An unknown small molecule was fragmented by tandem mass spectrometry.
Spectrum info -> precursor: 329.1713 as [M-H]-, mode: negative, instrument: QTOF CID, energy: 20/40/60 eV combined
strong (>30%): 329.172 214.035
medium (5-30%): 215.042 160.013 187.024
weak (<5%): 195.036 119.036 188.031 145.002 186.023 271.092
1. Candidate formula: C14H21F3N6
2. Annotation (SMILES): CC(C)N(CCNc1cc(C(F)(F)F)nc2ncnn12)C(C)C
